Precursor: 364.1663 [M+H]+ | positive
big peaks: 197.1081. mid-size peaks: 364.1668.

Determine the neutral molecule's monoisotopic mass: 363.1583. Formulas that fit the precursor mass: C15H27Cl2N5O (-0.7 ppm), C21H21N3O3 (+2.0 ppm), C15H22N7O2P (+4.9 ppm), C12H28F2N3O3PS (+9.1 ppm), C13H28F3N3OS2 (-9.8 ppm); 71 CHNOPSFCl formulas within 10 ppm. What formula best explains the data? C21H21N3O3. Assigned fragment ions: 197.1081 C13H13N2+. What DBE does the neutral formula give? 13. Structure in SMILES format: NC(=O)COc1ccc(OCc2nn(-c3ccccc3)c3c2CCC3)cc1. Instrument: Bruker timsTOF Pro 2. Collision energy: 20 eV. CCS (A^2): 186.9.
